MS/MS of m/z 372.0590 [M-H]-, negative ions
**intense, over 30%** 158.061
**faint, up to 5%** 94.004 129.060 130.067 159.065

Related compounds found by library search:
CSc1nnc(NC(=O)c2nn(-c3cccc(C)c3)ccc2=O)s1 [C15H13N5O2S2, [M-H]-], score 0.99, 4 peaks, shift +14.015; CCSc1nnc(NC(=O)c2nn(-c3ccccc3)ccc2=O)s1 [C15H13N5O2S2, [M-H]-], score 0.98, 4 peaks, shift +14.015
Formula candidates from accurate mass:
C16H15N5O2S2 (-1.2 ppm), C10H11F4N5O6 (+4.6 ppm), C11H10F3N9OS (-4.9 ppm), C14H22Cl2FNO3S (-5.0 ppm), C11H21ClN3O5PS (+9.3 ppm); 150 CHNOPSFCl formulas within 10 ppm
Predicted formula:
C16H15N5O2S2
Molecular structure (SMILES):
S(CC)c1nnc(NC(=O)c2nn(-c3cccc(C)c3)ccc2=O)s1
MS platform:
Bruker timsTOF Pro 2
Collision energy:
40 eV
CCS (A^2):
200.8
